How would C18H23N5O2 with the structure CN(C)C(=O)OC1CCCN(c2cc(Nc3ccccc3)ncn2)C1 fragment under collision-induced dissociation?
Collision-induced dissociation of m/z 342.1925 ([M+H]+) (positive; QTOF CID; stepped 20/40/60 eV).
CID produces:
≤ 5 %: m/z 77.0386 [C6H5+] / 171.0827
5–30 %: m/z 143.0609 [C9H7N2+] / 181.0768 / 199.0986 [C11H11N4+]
> 30 %: m/z 225.1142 [C13H13N4+] / 253.1455 [C15H17N4+] / 342.1930 [C18H24N5O2+]
